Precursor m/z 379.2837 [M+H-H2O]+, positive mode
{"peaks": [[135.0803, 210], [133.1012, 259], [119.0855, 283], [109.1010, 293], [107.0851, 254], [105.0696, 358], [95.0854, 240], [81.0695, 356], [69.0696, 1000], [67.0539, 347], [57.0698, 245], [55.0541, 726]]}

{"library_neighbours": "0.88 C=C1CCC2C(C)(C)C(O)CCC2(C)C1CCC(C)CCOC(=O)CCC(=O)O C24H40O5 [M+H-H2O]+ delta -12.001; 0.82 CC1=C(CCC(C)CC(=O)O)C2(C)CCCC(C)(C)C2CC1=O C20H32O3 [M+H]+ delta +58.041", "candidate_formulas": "C17H41N4O4P (+1.1 ppm), C23H40O5 (-1.5 ppm), C19H36F4N4 (-1.6 ppm), C24H41FOS (+2.0 ppm), C20H41FO6 (-4.4 ppm); 15 CHNOPSFCl formulas within 5 ppm", "formula": "C23H40O5", "diagnostic_ions": "69.0696 = prenyl cation, 57.0698 = butyl cation", "class": "Lipids and lipid-like molecules > Prenol lipids > Diterpenoids", "name": "Radiclonic acid", "smiles": "CCC(C)CC(C)CC(CO)CC(C)C=C(C)C=C(CC(C)C(=O)O)C(=O)O", "instrument": "Orbitrap ID-X", "collision_energy": "60% (normalized)"}
